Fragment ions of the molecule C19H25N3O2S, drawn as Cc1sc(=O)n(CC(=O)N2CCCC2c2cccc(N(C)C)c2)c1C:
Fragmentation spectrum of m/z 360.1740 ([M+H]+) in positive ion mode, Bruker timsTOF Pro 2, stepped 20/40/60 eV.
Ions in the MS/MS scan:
87.027 12
114.038 70 C5H8NS+
142.032 63 C6H8NOS+
159.105 11 C11H13N+
170.028 32 C7H8NO2S+
174.128 17 C12H16N+
191.155 17 C12H19N2+
360.175 100 C19H26N3O2S+
